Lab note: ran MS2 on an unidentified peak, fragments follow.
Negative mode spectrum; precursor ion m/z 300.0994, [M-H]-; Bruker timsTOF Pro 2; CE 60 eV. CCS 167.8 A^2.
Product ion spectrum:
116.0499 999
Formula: C15H15N3O4
Smiles: O=C(O)C1CN(C(=O)c2ccccc2-n2cccn2)CCO1
Name: 4-[2-(1H-pyrazol-1-yl)benzoyl]morpholine-2-carboxylic acid
